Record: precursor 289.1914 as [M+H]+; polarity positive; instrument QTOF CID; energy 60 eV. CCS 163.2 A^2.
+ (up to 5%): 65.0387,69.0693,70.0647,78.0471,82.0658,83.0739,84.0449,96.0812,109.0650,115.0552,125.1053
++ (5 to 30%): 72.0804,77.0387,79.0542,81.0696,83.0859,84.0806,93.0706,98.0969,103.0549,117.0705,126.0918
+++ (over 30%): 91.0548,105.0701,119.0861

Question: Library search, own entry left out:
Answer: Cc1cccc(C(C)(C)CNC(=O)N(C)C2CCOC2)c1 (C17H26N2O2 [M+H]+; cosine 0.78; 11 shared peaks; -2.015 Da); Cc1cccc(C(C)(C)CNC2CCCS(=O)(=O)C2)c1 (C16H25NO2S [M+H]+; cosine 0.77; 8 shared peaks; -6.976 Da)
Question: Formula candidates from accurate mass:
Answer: C17H24N2O2 (+1.2 ppm), C7H22F2N8O2 (+2.6 ppm), C15H29O3P (-4.5 ppm), C16H29ClO2 (-5.2 ppm); 10 CHNOPSFCl formulas within 10 ppm
Question: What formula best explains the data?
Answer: C17H24N2O2
Question: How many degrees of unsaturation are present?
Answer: 7
Question: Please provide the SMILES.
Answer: c1(CCC(=O)NC2CCC(=O)NC2(C)C)ccccc1C
